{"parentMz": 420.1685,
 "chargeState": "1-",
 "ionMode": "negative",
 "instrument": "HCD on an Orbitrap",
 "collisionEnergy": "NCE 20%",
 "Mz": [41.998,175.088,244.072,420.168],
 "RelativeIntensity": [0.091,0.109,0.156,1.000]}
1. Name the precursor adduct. [M-H]-
2. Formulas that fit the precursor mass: C12H27ClF3N9S (+1.7 ppm), C22H23N5O4 (+1.8 ppm), C20H25F2N5OS (+2.3 ppm); 66 CHNOPSFCl formulas within 5 ppm
3. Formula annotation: C22H23N5O4
4. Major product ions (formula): 244.072 C12H10N3O3-, 175.088 C10H11N2O-, 41.998 CNO-
5. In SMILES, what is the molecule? O=C1NC(=O)C(C)(c2ccc(CNC(=O)Nc3ccc(N4CCCC4=O)cc3)cc2)N1
